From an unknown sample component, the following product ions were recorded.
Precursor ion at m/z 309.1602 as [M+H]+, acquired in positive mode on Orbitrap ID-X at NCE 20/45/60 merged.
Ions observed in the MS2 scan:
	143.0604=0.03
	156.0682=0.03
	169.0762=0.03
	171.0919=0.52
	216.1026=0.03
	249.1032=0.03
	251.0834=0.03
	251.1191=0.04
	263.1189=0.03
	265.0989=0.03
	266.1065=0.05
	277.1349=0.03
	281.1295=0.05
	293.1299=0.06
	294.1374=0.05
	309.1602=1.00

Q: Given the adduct [M+H]+, what is the neutral mass? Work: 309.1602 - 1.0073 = 308.1529 Da.
15 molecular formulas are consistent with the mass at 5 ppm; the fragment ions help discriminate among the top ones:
C10H22FN6O2P +1.1 ppm, 97%
C19H20N2O2 +1.4 ppm, 100%
C9H18F2N8O2 +2.7 ppm, 94%
C11H24N4O4S +3.6 ppm, 94%
best_formula=C19H20N2O2 ppm_error=+1.4 rdbe=11
Product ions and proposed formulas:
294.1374 C18H18N2O2+, loss of a methyl radical (CH3)
293.1299 C18H17N2O2+, loss of CH4
281.1295 C17H17N2O2+, loss of ethylene (C2H4)
266.1065 C16H14N2O2+, loss of C3H7
171.0919 C11H11N2+, loss of C8H10O2
Substructures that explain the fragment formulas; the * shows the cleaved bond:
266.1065 *N=C(C(*)=Cc1ccc(OC)cc1OC)c1cccnc1
171.0919 *C=C1CCCN=C1c1cccnc1
Spectrum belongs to Gts-21 (C19H20N2O2); structure given as COc1ccc(C=C2CCCN=C2c2cccnc2)c(OC)c1.
State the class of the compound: Benzenoids > Benzene and substituted derivatives > Methoxybenzenes
